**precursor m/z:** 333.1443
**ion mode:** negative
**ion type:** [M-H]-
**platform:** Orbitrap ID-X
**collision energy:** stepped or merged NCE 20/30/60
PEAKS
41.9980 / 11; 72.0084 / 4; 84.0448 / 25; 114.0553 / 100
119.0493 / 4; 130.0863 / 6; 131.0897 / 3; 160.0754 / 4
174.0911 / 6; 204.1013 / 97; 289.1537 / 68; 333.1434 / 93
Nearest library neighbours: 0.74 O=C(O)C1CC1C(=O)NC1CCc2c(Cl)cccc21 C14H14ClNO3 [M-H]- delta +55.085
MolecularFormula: C17H22N2O5
Which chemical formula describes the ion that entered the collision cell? C17H21N2O5-
Identify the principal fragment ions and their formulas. 289.1537 C16H21N2O3-; 204.1013 C12H14NO2-; 114.0553 C5H8NO2-; 84.0448 C4H6NO-; 41.9980 CNO-
Detected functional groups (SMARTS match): carboxylic acid, amide, benzene ring
Annotation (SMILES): CCC(NC(=O)c1ccc(CNC(=O)C2CCCO2)cc1)C(=O)O
